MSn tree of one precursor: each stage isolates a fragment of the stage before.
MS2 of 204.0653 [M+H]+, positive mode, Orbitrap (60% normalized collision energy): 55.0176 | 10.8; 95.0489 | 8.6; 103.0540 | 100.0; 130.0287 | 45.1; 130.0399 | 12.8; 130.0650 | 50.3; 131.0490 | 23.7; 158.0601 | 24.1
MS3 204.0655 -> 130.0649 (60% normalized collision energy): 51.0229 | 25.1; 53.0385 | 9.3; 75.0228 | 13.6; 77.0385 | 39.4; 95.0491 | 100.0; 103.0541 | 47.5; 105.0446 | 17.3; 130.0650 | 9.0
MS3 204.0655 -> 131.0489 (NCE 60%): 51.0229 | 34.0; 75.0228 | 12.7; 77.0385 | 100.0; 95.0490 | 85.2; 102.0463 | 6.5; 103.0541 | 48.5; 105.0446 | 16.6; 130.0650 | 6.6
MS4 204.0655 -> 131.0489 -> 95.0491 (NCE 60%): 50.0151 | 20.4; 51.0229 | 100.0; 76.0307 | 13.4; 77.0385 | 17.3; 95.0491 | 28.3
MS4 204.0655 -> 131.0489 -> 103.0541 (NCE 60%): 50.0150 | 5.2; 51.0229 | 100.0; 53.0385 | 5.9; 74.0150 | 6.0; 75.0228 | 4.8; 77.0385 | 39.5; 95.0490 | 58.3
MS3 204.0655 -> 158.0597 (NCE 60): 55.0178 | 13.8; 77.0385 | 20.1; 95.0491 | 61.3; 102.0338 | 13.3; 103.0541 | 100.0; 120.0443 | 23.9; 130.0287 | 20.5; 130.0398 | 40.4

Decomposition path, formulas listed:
C11H10NO3+ -(C2H2O3)-> C9H8N+
C11H10NO3+ -(CH2O2)-> C10H8NO+
{"formula": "C11H9NO3", "smiles": "Cc1c(C(=O)O)[nH]c(=O)c2ccccc12", "name": "4-Methyl-1-oxo-1,2-dihydroisoquinoline-3-carboxylic acid"}
